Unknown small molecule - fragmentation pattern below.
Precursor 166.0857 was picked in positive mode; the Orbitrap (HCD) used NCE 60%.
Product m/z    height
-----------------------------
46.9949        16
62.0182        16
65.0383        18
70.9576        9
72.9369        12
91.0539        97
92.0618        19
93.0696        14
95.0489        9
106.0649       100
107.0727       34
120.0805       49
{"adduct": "[M+H]+", "formula": "C9H11NO2", "smiles": "Cc1ccc(NCC(=O)O)cc1", "name": "p-Tolylamino-acetic acid"}
